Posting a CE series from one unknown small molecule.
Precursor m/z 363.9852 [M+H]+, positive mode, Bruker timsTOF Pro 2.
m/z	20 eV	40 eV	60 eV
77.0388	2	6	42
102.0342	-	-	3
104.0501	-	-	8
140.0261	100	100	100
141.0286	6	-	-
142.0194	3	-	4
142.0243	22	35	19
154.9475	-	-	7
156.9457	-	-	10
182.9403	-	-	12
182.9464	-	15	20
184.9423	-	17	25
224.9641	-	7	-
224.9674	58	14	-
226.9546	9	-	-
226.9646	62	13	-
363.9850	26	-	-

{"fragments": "140.0261 C7H7ClN+; 77.0388 C6H5+", "formula": "C15H11BrClN3O", "smiles": "Clc1ccccc1NCc1nnc(-c2ccccc2Br)o1", "name": "N-{[5-(2-bromophenyl)-1,3,4-oxadiazol-2-yl]methyl}-2-chloroaniline"}
